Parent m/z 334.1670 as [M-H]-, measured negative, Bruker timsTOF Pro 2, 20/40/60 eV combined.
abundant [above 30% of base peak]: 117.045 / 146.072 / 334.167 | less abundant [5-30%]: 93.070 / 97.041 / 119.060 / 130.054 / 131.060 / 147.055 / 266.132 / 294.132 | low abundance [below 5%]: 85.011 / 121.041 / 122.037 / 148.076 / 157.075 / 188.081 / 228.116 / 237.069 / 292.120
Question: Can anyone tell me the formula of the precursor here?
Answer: C19H20N5O-
Question: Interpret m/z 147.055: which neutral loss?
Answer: C11H13N3
Question: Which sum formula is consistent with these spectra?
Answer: C19H21N5O
Question: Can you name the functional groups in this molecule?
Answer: amide; benzene ring; imidazole; alkyne
Question: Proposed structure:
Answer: C#CCCC1(CCC(=O)NCc2nc3ccccc3n2C2CC2)N=N1
Question: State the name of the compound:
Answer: 3-[3-(but-3-yn-1-yl)-3H-diazirin-3-yl]-N-[(1-cyclopropyl-1H-1,3-benzodiazol-2-yl)methyl]propanamide
